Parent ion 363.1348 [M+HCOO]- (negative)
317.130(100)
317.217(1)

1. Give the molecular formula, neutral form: C20H18N2O2
2. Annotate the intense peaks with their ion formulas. 317.130 C20H17N2O2-
3. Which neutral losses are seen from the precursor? CH2O2 (formic acid from the adduct) to 317.130
4. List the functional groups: amide, benzene ring, pyridine
5. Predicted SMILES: CC1Cc2ccccc2C1NC(=O)c1c[nH]c(=O)c2ccccc12
6. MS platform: Orbitrap ID-X
7. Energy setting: NCE 15%
